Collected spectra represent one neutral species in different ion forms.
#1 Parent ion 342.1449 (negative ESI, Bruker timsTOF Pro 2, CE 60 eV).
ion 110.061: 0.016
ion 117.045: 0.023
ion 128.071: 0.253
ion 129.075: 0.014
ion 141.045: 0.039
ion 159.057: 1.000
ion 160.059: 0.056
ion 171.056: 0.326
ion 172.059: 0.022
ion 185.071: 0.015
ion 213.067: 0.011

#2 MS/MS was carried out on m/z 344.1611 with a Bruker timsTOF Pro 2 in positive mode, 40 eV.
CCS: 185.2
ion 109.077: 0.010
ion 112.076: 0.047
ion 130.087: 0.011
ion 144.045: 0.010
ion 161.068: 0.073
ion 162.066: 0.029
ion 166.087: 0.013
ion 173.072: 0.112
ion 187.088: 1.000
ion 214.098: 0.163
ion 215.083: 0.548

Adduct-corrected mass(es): 343.1522 from 342.1449 as [M-H]-, 343.1538 from 344.1611 as [M+H]+.
{"formula": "C18H21N3O4", "fragments": "from the [M+H]+ precursor, 215.083 C12H11N2O2+; 214.098 C12H12N3O+; 187.088 C11H11N2O+; 173.072 C10H9N2O+; 112.076 C6H10NO+", "smiles": "C(=O)(CCCc1nc2ccccc2c(=O)[nH]1)NC1CCC(C(=O)O)C1"}
